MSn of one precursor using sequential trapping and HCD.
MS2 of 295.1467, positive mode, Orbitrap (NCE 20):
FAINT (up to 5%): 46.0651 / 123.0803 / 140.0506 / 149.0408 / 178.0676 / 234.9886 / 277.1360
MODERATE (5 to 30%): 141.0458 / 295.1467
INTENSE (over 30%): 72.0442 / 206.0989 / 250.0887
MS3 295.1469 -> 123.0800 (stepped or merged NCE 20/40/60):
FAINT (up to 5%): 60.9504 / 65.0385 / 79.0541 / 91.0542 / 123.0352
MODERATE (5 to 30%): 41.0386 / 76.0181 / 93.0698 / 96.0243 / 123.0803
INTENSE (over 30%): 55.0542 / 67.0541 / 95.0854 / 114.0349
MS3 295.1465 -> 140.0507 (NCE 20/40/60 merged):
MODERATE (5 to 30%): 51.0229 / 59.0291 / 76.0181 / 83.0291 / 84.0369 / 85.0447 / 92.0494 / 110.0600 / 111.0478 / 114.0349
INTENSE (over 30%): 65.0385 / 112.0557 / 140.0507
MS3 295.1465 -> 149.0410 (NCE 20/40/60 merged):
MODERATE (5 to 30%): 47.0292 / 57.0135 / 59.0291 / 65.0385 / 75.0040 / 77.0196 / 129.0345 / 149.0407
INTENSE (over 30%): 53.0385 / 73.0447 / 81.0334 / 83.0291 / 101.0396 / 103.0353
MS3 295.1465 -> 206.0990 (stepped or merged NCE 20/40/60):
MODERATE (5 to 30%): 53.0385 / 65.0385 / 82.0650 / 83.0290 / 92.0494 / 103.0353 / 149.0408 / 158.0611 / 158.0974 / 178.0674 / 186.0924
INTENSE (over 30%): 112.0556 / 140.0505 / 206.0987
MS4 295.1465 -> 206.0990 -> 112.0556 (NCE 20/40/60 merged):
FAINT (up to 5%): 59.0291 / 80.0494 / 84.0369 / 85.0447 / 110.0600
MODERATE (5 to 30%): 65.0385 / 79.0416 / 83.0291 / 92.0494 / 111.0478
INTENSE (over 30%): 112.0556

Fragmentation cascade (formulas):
C12H21F2N2O4+ -(C6H14N2O2)-> C6H7F2O2+
C12H21F2N2O4+ -(C3H7NO2)-> C9H14F2NO2+
Q: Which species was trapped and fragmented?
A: [M+H]+
Q: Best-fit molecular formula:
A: C12H20F2N2O4
Q: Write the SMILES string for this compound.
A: CCOC(=O)C(F)(F)C1(O)CCN(C(=O)N(C)C)CC1
